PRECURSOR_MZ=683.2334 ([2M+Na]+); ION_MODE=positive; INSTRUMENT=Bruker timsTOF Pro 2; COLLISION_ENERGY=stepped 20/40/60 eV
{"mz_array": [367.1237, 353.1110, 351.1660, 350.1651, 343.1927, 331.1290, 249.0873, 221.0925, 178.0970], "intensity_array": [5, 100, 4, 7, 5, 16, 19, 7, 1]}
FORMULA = C17H18N2O5
FRAGMENTS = 353.1110 C17H18N2NaO5+; 249.0873 C12H13N2O4+; 221.0925 C11H13N2O3+
SMILES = Cc1ccc(C2CCCN2C(=O)COc2ccc([N+](=O)[O-])cc2)o1
